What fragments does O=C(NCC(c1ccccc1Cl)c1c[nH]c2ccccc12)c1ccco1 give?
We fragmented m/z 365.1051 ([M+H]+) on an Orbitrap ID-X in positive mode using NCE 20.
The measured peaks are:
# s (over 30%)
248.047, 254.073
# m (5 to 30%)
95.012
